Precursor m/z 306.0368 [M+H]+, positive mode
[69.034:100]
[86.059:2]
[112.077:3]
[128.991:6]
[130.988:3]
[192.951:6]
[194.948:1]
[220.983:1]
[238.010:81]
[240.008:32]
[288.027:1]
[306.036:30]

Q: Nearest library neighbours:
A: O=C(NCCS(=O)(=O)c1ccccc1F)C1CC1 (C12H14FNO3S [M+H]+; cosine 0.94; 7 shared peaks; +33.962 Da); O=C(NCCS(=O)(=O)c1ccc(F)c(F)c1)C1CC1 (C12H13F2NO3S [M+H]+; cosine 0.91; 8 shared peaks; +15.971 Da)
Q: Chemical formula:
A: C12H13ClFNO3S
Q: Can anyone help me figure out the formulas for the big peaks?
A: 238.010 C8H10ClFNO2S+, 128.991 C6H3ClF+, 69.034 C4H5O+
Q: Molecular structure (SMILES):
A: O=C(NCCS(=O)(=O)c1ccc(Cl)c(F)c1)C1CC1
Q: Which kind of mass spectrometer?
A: Bruker timsTOF Pro 2
Q: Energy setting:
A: 20/40/60 eV combined
Q: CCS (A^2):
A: 163.6
